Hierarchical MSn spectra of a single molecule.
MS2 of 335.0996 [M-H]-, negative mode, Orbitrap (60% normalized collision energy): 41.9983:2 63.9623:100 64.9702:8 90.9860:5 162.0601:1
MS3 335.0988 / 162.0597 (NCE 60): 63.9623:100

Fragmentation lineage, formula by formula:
C12H17F2N4O3S-, minus C6H5F2N3O gives C6H12NO2S-
FORMULA: C12H18F2N4O3S
SMILES: CC1CCN(C(=O)Nc2cnn(CC(F)F)c2)CCS1(=O)=O
